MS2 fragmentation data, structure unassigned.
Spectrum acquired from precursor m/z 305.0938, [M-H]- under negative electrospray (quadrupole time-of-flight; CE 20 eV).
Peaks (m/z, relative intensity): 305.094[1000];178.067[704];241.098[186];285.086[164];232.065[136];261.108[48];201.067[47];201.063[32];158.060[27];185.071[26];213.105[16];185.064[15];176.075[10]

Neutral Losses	CO2 (carbon dioxide) to 261.108
Formula	C15H15FN2O4
Smiles	O=C(NC1(C(=O)O)CC1)c1cc(N2CCCC2=O)ccc1F
Name	1-[2-fluoro-5-(2-oxopyrrolidin-1-yl)benzamido]cyclopropane-1-carboxylic acid
